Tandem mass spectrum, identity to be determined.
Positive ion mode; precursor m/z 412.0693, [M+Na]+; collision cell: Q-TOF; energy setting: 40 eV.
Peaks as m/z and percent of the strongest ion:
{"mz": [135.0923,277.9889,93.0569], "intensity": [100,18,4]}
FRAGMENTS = 277.9889 C12H6Cl2N3O+, 135.0923 C8H11N2+, 93.0569 C6H7N+
FORMULA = C18H17Cl2N5O
RDBE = 12
SMILES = Cn1ncc2c1CCCC2Nc1cnn(-c2ccc(Cl)cc2)c(=O)c1Cl
